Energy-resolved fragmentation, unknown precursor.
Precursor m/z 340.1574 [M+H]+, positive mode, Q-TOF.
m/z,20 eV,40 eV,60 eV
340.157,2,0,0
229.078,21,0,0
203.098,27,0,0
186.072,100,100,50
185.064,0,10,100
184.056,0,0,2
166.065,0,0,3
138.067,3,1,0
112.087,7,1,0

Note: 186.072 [C12H9FN+] is the top peak at low CE, replaced by 185.064 [C12H8FN+] once the energy is high.
Formula	C18H18FN5O
Smiles	Cc1nn(C)cc1NC(=O)NC(c1cccc(F)c1)c1ccccn1
